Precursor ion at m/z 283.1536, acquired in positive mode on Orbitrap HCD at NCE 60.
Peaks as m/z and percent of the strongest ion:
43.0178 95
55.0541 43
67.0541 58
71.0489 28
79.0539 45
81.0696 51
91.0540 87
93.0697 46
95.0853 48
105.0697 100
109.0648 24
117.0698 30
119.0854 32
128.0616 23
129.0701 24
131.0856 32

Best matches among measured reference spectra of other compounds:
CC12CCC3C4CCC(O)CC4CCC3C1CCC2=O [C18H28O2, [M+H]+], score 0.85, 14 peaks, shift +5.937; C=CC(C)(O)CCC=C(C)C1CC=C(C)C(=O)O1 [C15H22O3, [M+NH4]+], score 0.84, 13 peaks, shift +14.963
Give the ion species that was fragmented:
[M+H]+
Candidate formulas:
C9H15FN10 (-0.7 ppm), C15H22O5 (-1.4 ppm), C11H18F4N4 (-1.5 ppm), C16H23FOS (+3.4 ppm), C8H22N6O3S (-3.8 ppm); 10 CHNOPSFCl formulas within 5 ppm
Anyone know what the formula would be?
C15H22O5
For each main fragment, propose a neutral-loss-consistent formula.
105.0697 C8H9+, 95.0853 C7H11+, 81.0696 C6H9+, 67.0541 C5H7+, 43.0178 C2H3O+
Is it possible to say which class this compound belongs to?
Terpene lactones
NP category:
Terpenoids; Sesquiterpenoids
Which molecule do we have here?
artemisinin
Resolved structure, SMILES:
C1CC2(C)OOC34C(OC(=O)C(C)C3CCC(C)C14)O2
What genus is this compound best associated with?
Artemisia
